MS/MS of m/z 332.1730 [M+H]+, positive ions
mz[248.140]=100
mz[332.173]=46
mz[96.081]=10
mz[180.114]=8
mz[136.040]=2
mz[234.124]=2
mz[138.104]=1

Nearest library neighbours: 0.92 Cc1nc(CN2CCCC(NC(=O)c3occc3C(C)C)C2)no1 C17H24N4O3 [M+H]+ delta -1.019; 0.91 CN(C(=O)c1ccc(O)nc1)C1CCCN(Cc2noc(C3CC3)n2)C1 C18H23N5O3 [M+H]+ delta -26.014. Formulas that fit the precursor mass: C9H27ClN7O2P (+1.5 ppm), C14H18FN9 (-3.6 ppm), C16H21N5O3 (+3.9 ppm), C13H25ClF3N3O (+5.7 ppm), C13H27F2NO4S (+8.6 ppm); 36 CHNOPSFCl formulas within 10 ppm. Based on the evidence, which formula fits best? C16H21N5O3. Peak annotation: 248.140 C13H18N3O2+, 180.114 C9H14N3O+, 96.081 C6H10N+. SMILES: COc1ncccc1C(=O)NC1CCCN(Cc2noc(C)n2)C1. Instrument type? Bruker timsTOF Pro 2. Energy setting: 20 eV.
